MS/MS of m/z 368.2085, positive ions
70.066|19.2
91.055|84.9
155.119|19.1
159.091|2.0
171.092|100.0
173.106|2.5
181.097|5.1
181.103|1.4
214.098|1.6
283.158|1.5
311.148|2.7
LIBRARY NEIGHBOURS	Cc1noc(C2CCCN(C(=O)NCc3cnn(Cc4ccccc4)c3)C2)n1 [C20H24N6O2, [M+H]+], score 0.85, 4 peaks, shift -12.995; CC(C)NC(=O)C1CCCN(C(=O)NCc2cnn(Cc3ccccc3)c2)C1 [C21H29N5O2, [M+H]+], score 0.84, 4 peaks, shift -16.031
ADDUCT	[M+H]+
FORMULA	C20H25N5O2
FRAGMENTS	171.092 C11H11N2+, 91.055 C7H7+, 70.066 C4H8N+
GROUPS	amide; urea; benzene ring; pyrrolidine; pyrazole
NAME	N1-[(1-benzyl-1H-pyrazol-4-yl)methyl]-N2-cyclopropylpyrrolidine-1,2-dicarboxamide
SMILES	O=C(NCc1cnn(Cc2ccccc2)c1)N1CCCC1C(=O)NC1CC1
INSTRUMENT	Bruker timsTOF Pro 2
COLLISION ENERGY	stepped 20/40/60 eV
CCS	197.9
